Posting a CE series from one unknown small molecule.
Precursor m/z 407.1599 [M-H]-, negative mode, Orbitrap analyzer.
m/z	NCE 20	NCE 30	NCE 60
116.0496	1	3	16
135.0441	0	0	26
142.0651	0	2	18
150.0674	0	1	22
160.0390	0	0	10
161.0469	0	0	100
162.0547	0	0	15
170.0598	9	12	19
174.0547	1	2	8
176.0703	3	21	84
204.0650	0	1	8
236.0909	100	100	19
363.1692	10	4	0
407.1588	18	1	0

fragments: 363.1692 C22H23N2O3-, 236.0909 C12H14NO4-, 176.0703 C10H10NO2-, 170.0598 C11H8NO-, 162.0547 C9H8NO2-, 150.0674 C9H10O2-, 142.0651 C10H8N-, 135.0441 C8H7O2-
formula: C23H24N2O5
smiles: COc1cc2c(cc1OC)CN(C(=O)CCc1c[nH]c3ccccc13)C(C(=O)O)C2
